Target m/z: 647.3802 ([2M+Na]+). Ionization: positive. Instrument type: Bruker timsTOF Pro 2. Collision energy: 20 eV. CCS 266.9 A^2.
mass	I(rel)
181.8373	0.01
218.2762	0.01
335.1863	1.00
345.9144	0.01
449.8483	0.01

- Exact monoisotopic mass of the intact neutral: 312.1950
- Composition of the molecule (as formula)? C18H24N4O
